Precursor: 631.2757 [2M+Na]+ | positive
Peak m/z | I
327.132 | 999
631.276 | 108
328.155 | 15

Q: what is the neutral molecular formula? C16H20N2O4
Annotated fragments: 327.132 C16H20N2NaO4+
MS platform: Bruker timsTOF Pro 2
Energy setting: 20 eV
CCS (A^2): 291.4
